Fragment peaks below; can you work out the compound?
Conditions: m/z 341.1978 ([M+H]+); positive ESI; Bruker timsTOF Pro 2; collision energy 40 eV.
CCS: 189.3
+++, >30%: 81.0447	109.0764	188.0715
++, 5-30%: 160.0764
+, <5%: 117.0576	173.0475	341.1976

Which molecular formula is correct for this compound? C19H24N4O2. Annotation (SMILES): CCN(Cc1cnn(CC)c1)C(=O)c1ccc2c(c1)C(C)(C)C(=O)N2.
